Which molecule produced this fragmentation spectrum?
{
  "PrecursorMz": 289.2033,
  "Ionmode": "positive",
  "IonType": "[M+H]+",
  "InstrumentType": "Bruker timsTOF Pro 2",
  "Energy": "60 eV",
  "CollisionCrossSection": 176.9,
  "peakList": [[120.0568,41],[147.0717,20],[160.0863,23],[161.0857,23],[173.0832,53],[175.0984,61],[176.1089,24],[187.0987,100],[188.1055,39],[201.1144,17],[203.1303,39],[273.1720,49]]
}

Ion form [M+H]+; neutral M computed as 289.2033 - 1.0073 = 288.1960.
Tolerance 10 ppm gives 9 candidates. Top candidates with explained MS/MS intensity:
C13H25FN4O2 -0.5 ppm, 36%
C16H24N4O +3.5 ppm, 73%
C16H32S2 +5.1 ppm, 10%
C13H28N4OS -8.2 ppm, 14%
C9H21FN10 +8.9 ppm, 32%
Scoring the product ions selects C16H24N4O (mass error +3.5 ppm, RDBE 7).
Annotated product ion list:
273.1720 C15H21N4O+, loss of CH4
203.1303 C11H15N4+, loss of C5H10O
187.0987 C10H11N4+, loss of C6H14O
175.0984 C9H11N4+, loss of C7H14O
173.0832 C9H9N4+, loss of C7H16O
160.0863 C9H10N3+, loss of C7H15NO
120.0568 C6H6N3+, loss of C10H19NO
Final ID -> CC(C)(C)c1cc2c(N3CCC(CO)CC3)nccn2n1 | C16H24N4O
